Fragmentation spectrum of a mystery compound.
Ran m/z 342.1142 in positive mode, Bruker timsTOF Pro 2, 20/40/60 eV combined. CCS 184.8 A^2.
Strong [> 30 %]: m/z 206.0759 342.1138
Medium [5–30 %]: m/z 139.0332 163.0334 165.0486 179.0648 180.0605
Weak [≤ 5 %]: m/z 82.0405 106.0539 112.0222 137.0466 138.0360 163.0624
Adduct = [M+H]+
Formula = C15H15N7OS
Smiles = Cc1nc(NC(C)c2nnc3c(=O)[nH]ccn23)c2c(C)csc2n1
